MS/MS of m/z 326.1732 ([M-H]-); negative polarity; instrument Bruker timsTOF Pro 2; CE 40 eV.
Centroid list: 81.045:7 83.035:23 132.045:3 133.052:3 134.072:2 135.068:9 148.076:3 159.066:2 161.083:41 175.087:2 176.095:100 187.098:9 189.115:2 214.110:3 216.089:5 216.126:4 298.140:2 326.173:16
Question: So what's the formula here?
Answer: C16H21N7O
Question: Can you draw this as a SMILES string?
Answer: n12ncnc1nc(CCC)cc2NC1CCOC1c1ccnn1C
